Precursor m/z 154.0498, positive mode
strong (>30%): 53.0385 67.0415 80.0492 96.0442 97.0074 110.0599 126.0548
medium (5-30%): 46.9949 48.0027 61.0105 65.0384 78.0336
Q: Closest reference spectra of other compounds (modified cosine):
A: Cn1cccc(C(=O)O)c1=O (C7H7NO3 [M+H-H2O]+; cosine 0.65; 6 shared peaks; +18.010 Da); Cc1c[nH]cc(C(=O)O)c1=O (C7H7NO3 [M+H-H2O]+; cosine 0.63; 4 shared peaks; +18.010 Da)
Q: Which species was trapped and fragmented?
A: [M+H]+
Q: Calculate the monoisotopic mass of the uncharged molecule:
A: 153.0426
Q: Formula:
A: C7H7NO3
Q: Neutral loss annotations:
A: CO (carbon monoxide) to 126.0548; CO2 (carbon dioxide) to 110.0599
Q: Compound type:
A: Pyridinecarboxylic acids and derivatives
Q: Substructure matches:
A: carboxylic acid; pyridine
Q: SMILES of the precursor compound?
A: Cn1cc(C(=O)O)ccc1=O
Q: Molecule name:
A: 1-methyl-6-oxo-1,6-dihydropyridine-3-carboxylic acid
Q: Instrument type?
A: Orbitrap ID-X
Q: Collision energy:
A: NCE 60
